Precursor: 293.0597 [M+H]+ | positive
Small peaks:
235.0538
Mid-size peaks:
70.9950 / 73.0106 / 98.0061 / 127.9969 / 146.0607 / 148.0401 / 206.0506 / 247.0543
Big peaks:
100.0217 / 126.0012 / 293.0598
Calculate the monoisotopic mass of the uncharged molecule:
292.0518
Deduce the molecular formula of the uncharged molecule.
C13H12N2O4S
Formula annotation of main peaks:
247.0543 C12H11N2O2S+; 148.0401 C8H6NO2+; 126.0012 C5H4NOS+; 100.0217 C4H6NS+; 98.0061 C4H4NS+
Annotated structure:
Cc1ncsc1C(=O)Nc1cccc(OCC(=O)O)c1
What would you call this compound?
2-[3-(4-methyl-1,3-thiazole-5-amido)phenoxy]acetic acid
Instrument:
Bruker timsTOF Pro 2
CE:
stepped 20/40/60 eV
CCS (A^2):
159.8
